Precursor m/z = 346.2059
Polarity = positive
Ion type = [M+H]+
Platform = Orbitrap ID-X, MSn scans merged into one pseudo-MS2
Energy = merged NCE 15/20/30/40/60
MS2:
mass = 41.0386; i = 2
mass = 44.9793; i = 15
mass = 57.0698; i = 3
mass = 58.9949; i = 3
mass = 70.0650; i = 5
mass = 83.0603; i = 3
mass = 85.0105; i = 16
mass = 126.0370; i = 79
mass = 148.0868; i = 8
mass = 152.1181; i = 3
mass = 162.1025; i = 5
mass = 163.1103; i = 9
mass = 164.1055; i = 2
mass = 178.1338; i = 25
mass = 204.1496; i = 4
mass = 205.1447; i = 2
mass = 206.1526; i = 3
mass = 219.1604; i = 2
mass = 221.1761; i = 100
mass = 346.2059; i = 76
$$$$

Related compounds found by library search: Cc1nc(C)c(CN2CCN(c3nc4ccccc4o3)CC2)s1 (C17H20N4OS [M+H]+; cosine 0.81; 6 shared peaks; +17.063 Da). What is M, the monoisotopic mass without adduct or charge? 345.1987. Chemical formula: C18H27N5S. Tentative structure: n1nc(N2CCN(Cc3sc(C)nc3C)CC2)ccc1C(C)(C)C.
